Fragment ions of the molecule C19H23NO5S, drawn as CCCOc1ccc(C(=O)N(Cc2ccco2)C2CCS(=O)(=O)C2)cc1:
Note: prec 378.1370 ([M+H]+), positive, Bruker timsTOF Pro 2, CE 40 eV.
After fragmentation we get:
- large (30-100%): 81.0338 [C5H5O+] / 121.0290 [C7H5O2+] / 163.0756 [C10H11O2+]
